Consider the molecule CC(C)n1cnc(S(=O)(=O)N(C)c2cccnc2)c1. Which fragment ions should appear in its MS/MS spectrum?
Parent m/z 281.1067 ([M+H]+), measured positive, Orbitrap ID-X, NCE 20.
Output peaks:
107.0604 , 0.03 C6H7N2+
108.0681 , 0.11 C6H8N2+
111.0916 , 0.29 C6H11N2+
125.0709 , 0.05
175.0980 , 0.03
191.0485 , 0.17
239.0597 , 0.02 C9H11N4O2S+
281.1068 , 1.00 C12H17N4O2S+
